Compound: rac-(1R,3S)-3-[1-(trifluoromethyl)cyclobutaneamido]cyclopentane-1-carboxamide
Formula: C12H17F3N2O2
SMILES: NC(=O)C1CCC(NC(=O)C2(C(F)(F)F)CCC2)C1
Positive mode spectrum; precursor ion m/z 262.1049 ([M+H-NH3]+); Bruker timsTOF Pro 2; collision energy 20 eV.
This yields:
strong (>30%): 123.0421 [C5H6F3+] 151.0371 [C6H6F3O+]
medium (5-30%): 103.0357 [C5H5F2+] 168.0633 [C6H9F3NO+] 262.1050 [C12H15F3NO2+]
weak (<5%): 77.0200 [C3H3F2+] 234.1096 [C11H15F3NO+]
CCS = 150.5
